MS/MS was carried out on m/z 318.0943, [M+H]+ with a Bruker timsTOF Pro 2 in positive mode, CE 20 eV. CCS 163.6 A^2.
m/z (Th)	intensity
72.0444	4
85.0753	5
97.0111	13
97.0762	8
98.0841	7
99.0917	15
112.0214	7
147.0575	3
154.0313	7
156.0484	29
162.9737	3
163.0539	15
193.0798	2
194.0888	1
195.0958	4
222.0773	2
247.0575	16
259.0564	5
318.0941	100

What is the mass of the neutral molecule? 317.0868
Formulas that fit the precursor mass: C12H19N3O3S2 (+0.8 ppm), C12H14ClF2N5O (+4.8 ppm), C11H16ClN5O4 (-6.5 ppm); 58 CHNOPSFCl formulas within 10 ppm
Write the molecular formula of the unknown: C12H19N3O3S2
Peak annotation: 247.0575 C9H15N2O2S2+, 163.0539 C5H11N2O2S+, 156.0484 C7H10NOS+, 99.0917 C5H11N2+, 97.0111 C5H5S+
Structure, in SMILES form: CC(=O)NCc1ccc(S(=O)(=O)N2CCNC(C)C2)s1
